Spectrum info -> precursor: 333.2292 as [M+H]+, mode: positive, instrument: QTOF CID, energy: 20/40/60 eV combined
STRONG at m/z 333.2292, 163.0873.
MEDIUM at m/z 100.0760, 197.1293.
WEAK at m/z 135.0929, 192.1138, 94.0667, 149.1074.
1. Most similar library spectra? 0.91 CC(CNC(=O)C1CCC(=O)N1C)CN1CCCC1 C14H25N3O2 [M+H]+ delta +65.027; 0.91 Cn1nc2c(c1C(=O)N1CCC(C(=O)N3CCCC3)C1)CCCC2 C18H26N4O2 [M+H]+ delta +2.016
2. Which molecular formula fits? C18H28N4O2
3. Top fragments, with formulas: 197.1293 C10H17N2O2+, 163.0873 C9H11N2O+, 100.0760 C5H10NO+
4. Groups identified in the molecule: amide; tertiary amine; morpholine; pyrrolidine; pyrazole
5. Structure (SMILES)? Cn1nc2c(c1C(=O)N1CCC(CN3CCOCC3)C1)CCCC2
